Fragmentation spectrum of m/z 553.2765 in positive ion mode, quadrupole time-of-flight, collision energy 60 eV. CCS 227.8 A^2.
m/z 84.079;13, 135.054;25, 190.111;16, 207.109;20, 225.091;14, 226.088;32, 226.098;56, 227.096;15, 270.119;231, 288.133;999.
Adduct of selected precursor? [2M+Na]+
Formula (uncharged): C13H19N3O3
Precursor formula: C26H38N6NaO6+
Which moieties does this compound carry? amide; methoxy; pyrrolidine
Annotation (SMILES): COCC1(C(N)=O)CCCN1C(=O)c1cc[nH]c1C
